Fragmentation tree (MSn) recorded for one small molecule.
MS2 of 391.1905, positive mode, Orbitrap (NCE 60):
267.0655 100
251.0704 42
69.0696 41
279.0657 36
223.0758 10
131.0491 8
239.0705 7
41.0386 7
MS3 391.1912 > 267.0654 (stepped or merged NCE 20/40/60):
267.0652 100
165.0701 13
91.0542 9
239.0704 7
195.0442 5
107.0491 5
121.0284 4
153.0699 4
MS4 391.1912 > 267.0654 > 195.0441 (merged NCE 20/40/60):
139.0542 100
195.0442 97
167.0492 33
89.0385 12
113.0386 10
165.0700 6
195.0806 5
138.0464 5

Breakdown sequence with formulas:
C25H27O4+ -(C9H16)-> C16H11O4+ -(C3H4O2)-> C13H7O2+
Precursor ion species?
[M+H]+
Formula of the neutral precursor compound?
C25H26O4
What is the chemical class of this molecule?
Isoflav-2-enes
Annotation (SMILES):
CC(C)=CCc1cc(-c2coc3c(CC=C(C)C)c(O)ccc3c2=O)ccc1O
Which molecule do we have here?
Erysubin f
